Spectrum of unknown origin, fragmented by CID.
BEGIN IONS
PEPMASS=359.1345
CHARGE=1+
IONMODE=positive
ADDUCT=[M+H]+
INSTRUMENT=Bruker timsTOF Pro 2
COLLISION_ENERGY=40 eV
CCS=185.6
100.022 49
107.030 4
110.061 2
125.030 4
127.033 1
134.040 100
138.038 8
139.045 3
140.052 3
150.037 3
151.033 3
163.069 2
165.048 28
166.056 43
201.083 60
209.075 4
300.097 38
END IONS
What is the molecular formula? C18H19FN4OS
Compound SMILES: CC(=O)NC1(c2nc(C)cs2)CCN(Cc2cc(C#N)ccc2F)C1
